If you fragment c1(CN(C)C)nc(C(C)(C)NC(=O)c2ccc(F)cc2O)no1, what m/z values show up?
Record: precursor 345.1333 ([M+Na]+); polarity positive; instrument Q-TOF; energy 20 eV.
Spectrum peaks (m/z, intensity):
# TALL
345.134 [C15H19FN4NaO3+],207.122 [C8H16N4NaO+]
# MEDIUM
245.068,179.079,150.065 [C5H9N3NaO+],151.090,245.075,280.134
Ion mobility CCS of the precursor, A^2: 180.4
